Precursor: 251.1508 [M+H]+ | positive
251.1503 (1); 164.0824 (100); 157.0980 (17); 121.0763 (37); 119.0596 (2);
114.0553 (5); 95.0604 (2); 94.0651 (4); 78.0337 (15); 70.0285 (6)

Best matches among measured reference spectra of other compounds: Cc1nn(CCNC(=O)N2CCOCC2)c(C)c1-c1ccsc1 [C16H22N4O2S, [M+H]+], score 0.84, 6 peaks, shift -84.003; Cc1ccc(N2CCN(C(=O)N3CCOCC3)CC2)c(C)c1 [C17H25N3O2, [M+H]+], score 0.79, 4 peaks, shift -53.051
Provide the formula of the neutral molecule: C12H18N4O2
Which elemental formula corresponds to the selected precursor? C12H19N4O2+
Annotated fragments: 164.0824 C8H10N3O+; 157.0980 C7H13N2O2+; 121.0763 C7H9N2+; 78.0337 C5H4N+; 70.0285 C3H4NO+
Can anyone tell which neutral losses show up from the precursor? C4H9NO (morpholine) to 164.0824
Putative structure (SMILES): O=C(NCCNc1ccccn1)N1CCOCC1
Instrument: Bruker timsTOF Pro 2
CE: 20/40/60 eV combined
CCS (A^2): 156.8
